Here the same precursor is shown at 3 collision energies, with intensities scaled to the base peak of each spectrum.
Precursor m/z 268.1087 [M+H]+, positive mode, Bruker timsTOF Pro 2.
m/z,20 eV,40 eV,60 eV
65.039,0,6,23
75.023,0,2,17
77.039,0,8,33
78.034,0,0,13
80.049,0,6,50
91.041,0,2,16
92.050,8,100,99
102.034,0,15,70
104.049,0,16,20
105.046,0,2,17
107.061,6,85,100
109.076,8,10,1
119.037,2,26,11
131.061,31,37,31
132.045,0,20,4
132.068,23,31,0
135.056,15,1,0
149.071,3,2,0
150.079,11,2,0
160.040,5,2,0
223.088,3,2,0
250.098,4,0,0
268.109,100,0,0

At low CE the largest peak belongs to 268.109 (C15H14N3O2+); by high CE, 107.061 (C6H7N2+) is largest.
Fragments: 150.079 C8H10N2O+, 135.056 C7H7N2O+, 132.068 C8H8N2+, 132.045 C8H6NO+, 131.061 C8H7N2+, 119.037 C7H5NO+, 107.061 C6H7N2+, 105.046 C6H5N2+
Formula: C15H13N3O2
Smiles: N#Cc1ccccc1OCC(=O)NCc1ccccn1
